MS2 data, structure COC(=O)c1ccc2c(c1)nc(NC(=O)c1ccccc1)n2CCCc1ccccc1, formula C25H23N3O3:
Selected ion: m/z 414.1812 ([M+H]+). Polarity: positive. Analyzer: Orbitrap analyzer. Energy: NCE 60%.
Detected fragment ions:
masses = [301.030, 232.097, 105.033, 98.096, 95.049, 91.054, 81.070, 79.054, 77.038, 53.038, 51.023];
heights = [5, 4, 100, 7, 25, 6, 6, 3, 7, 2, 2];
label = ["", "", "C7H5O+", "", "", "C7H7+", "", "C6H7+", "C6H5+", "", ""]
